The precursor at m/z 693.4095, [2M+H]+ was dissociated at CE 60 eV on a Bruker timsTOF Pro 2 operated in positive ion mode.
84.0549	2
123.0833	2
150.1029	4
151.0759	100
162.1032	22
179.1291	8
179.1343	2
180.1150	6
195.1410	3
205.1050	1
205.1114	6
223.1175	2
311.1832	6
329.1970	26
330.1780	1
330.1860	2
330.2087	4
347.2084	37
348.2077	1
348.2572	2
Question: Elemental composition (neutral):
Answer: C18H26N4O3
Question: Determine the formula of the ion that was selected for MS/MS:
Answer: C36H53N8O6+
Question: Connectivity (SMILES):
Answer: Cc1oc(C(C)C)cc1C(=O)NCC1CC(c2nncn2C)CC1O
